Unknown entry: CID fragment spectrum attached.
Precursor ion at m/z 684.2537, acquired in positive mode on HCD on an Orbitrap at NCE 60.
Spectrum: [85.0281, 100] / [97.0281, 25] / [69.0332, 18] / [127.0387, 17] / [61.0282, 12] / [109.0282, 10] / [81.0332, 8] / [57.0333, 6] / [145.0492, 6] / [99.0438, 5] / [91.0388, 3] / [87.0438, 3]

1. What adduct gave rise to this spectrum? [M+NH4]+
2. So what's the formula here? C24H42O21
3. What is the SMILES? OCC1OC(OCC2OC(OCC3OC(OCC4OC(O)C(O)C(O)C4O)C(O)C(O)C3O)C(O)C(O)C2O)C(O)C(O)C1O
4. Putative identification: Isomaltotetraose
5. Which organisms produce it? Lentinula edodes
